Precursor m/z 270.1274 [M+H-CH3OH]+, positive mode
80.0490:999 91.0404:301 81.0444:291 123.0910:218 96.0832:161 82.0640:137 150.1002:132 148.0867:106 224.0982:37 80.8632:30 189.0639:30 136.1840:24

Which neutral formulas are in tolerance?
C13H23N3O3S (+1.1 ppm), C11H25F2N3S2 (+1.8 ppm), C8H24ClN7OS (+3.9 ppm), C9H22F2N5O2P (-5.2 ppm), C11H22F3N3OS (+9.2 ppm); 30 CHNOPSFCl formulas within 10 ppm
Predicted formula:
C13H23N3O3S
Peak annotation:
150.1002 C8H12N3+, 148.0867 C8H10N3+, 123.0910 C7H11N2+, 91.0404 C6H5N+, 81.0444 C4H5N2+, 80.0490 C5H6N+
Which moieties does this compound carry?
methoxy, sulfonamide, pyrazole
Structural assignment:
C(C(C)(C)OC)S(=O)(=O)N1CCCc2c(cnn2C)C1
MS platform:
Bruker timsTOF Pro 2
Which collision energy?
60 eV
Collision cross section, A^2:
161.5
